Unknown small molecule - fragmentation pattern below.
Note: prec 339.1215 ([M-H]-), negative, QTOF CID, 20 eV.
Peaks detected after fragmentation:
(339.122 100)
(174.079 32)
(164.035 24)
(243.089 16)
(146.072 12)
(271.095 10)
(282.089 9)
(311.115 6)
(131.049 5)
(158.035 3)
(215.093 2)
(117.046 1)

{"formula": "C16H16N6O3", "groups": "amide, benzene ring, furan", "smiles": "c1(C(=O)NC(C)C(=O)Nc2cccc(-c3nnnn3C)c2)ccco1"}
